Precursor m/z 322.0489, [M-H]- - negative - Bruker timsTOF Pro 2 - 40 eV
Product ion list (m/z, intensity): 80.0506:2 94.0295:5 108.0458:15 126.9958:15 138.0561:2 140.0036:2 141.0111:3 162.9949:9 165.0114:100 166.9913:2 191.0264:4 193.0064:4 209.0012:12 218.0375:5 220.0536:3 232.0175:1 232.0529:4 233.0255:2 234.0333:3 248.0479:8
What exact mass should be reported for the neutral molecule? 323.0561
Fragment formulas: 248.0479 C13H11ClNO2-, 165.0114 C9H6ClO-, 162.9949 C9H4ClO-, 126.9958 C6H4ClO-, 108.0458 C6H6NO-
Which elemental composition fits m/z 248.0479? C13H11ClNO2-
Predicted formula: C15H14ClNO5
Notes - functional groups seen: carboxylic acid; amide; benzene ring; morpholine; aryl chloride
Output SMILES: O=C(O)C1COCCN1C(=O)C1=Cc2cc(Cl)ccc2OC1
What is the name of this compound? 4-(6-chloro-2H-chromene-3-carbonyl)morpholine-3-carboxylic acid
